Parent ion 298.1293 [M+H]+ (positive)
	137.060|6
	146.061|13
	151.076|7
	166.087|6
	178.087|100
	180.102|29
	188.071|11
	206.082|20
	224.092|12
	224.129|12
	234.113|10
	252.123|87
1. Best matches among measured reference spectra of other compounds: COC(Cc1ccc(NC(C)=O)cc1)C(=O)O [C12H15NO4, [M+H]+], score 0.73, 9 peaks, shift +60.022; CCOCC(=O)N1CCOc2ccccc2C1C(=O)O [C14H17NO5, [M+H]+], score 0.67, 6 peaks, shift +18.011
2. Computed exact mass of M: 297.1212
3. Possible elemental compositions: C14H19NO6 (+2.6 ppm), C12H21F2NO3S (+3.4 ppm), C12H24FNO2S2 (-4.1 ppm), C15H20FNO2S (+7.2 ppm), C14H20ClN3O2 (-8.0 ppm); 23 CHNOPSFCl formulas within 10 ppm
4. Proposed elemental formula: C14H19NO6
5. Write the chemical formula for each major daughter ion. 252.123 C13H18NO4+, 206.082 C11H12NO3+, 180.102 C10H14NO2+, 178.087 C10H12NO2+, 146.061 C9H8NO+
6. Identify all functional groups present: carboxylic acid, amide, phenol, methoxy, benzene ring
7. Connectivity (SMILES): CCOCC(=O)NC(Cc1ccc(O)c(OC)c1)C(=O)O
8. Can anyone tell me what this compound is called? 2-(2-ethoxyacetamido)-3-(4-hydroxy-3-methoxyphenyl)propanoic acid
9. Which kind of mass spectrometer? Bruker timsTOF Pro 2
10. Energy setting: 20 eV
11. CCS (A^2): 166.2
